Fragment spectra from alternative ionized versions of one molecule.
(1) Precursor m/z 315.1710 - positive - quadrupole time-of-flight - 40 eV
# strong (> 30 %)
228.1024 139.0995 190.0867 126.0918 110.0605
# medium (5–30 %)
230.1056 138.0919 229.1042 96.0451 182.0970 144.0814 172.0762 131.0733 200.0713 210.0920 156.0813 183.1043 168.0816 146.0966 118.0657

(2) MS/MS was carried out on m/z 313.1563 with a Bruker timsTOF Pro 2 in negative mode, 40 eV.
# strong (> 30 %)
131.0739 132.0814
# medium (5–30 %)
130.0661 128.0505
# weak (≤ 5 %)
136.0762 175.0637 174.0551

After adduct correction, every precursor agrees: 314.1637 from 315.1710 as [M+H]+, 314.1636 from 313.1563 as [M-H]-.
1. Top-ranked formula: C18H22N2O3
2. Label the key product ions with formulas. from the [M-H]- precursor, 132.0814 C9H10N-, 131.0739 C9H9N-, 130.0661 C9H8N-, 128.0505 C9H6N-
3. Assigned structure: CCCc1nc(C)c(CN2CCCc3c(C(=O)O)cccc32)o1
